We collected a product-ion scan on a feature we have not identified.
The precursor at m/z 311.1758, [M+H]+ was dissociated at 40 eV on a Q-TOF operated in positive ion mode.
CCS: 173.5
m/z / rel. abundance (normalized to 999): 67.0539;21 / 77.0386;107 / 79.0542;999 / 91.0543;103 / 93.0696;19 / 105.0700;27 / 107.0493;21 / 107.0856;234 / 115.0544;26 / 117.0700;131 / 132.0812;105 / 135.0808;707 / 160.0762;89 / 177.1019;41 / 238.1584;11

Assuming [M+H]+, subtracting the adduct gives 311.1758 - 1.0073 = 310.1685 Da for the neutral.
Formula: C19H22N2O2, +1.3 ppm, RDBE 10 (one of 26 candidates at 10 ppm).
Fragment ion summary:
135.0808 C9H11O+, loss of C10H12N2O
117.0700 C9H9+, loss of C10H14N2O2
107.0856 C8H11+, loss of C11H12N2O2
79.0542 C6H7+, loss of C13H16N2O2
77.0386 C6H5+, loss of C13H18N2O2; phenyl
The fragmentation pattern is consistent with NC(=O)C1Cc2ccccc2N(C(=O)C2C3C4CCC(C4)C23)C1, formula C19H22N2O2.
